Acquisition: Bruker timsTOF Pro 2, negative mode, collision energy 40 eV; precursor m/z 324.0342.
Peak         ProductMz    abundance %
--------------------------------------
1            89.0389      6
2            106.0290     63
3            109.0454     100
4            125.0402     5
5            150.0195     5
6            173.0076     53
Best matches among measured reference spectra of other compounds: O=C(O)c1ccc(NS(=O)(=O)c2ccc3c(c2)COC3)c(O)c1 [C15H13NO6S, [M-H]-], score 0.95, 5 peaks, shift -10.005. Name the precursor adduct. [M-H]-. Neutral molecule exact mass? 325.0420. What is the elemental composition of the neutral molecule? C14H12FNO5S. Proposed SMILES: Cc1cc(F)cc(S(=O)(=O)Nc2ccc(C(=O)O)cc2O)c1.
